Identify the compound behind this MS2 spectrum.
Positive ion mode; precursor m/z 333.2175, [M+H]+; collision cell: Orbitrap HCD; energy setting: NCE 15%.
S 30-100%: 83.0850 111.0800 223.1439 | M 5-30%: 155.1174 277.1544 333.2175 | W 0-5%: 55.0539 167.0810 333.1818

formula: C19H28N2O3
groups: amide; benzene ring
name: N'-[2-(4-tert-butylphenoxy)acetyl]cyclohexanecarbohydrazide
smiles: O=C(NNC(=O)COc1ccc(C(C)(C)C)cc1)C1CCCCC1
